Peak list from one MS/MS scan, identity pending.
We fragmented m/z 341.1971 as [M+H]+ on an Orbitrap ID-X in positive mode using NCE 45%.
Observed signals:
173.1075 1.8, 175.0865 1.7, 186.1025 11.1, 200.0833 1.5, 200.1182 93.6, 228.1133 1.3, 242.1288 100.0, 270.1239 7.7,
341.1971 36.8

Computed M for [M+H]+: 341.1971 - 1.0073 = 340.1898
Candidates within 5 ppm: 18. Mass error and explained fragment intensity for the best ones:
C19H24N4O2 -0.3 ppm, 100%
C10H26FN8O2P -0.6 ppm, 99%
C9H22F2N10O2 +0.9 ppm, 99%
The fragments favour C19H24N4O2 (-0.3 ppm; RDBE 10).
Reading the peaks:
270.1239 C15H16N3O2+, loss of pyrrolidine (C4H9N)
242.1288 C14H16N3O+, loss of C5H9NO
200.1182 C12H14N3+, loss of C7H11NO2
186.1025 C11H12N3+, loss of C8H13NO2
Substructure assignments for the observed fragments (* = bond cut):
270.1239 *C(=O)C1CN(c2ccc3c(C)cc(C)nc3n2)CCO1
242.1288 *C1CN(c2ccc3c(C)cc(C)nc3n2)CCO1
Formula C19H24N4O2 - structure Cc1cc(C)c2ccc(N3CCOC(C(=O)N4CCCC4)C3)nc2n1.
